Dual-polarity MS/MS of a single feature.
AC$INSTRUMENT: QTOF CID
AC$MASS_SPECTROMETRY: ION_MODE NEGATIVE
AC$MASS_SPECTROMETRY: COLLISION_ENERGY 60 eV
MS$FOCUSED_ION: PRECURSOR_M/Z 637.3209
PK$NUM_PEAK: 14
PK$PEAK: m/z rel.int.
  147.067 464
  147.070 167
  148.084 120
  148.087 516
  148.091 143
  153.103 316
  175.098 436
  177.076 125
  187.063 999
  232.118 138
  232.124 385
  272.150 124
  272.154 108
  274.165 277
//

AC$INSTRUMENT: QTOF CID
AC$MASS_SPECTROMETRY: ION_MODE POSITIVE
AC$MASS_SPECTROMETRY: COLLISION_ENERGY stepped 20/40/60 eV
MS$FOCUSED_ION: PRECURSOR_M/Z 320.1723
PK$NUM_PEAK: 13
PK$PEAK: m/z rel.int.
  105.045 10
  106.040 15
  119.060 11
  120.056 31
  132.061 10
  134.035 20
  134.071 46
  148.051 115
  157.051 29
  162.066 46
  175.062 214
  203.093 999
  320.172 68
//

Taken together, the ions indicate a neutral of 319.1641 from 637.3209 as [2M-H]-, 319.1650 from 320.1723 as [M+H]+.
FORMULA	C15H21N5O3
FRAGMENTS	from the [2M-H]- precursor, 272.154 C14H18N5O-, 187.063 C9H7N4O-, 148.087 C8H10N3-
SMILES	CCCN(CC(=O)O)C(=O)c1cn(C)nc1-c1cnn(CC)c1
